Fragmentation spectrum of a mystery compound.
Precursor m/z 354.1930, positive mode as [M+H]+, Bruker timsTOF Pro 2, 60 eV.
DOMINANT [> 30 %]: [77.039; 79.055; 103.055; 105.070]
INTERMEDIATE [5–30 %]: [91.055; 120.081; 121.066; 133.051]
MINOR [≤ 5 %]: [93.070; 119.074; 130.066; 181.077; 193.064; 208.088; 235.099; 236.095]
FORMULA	C19H23N5O2
SMILES	Cn1cc2c(NCc3cccc(COC4CCOCC4)c3)ncnc2n1
